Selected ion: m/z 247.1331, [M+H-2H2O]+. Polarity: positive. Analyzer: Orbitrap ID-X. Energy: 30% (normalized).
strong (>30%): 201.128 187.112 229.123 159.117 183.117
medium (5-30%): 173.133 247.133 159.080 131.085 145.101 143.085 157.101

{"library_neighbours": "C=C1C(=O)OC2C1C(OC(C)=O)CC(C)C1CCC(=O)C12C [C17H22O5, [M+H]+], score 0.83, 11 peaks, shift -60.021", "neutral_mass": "282.1467", "formula": "C15H22O5", "precursor_ion": "C15H19O3+", "neutral_losses": "H2O (water) to 229.123, CH2O2 (formic acid (or H2O + CO)) to 201.128, C2H4O2 (acetic acid) to 187.112", "groups": "carboxylic acid, lactone, alcohol", "smiles": "C=C1C(=O)OC2C1CCC(C)C(CCC(=O)O)C2(C)O"}
